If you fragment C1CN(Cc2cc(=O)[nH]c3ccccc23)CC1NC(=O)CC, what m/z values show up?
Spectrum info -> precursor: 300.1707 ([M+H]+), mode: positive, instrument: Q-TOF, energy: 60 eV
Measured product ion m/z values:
- intense: 130.0654 [C9H8N+]
- moderate: 77.0391 [C6H5+], 103.0547, 115.0545, 128.0499 [C9H6N+], 146.0604 [C9H8NO+], 158.0603 [C10H8NO+]
- faint: 82.0656 [C5H8N+], 101.0394
Ion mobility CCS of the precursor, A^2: 173.1
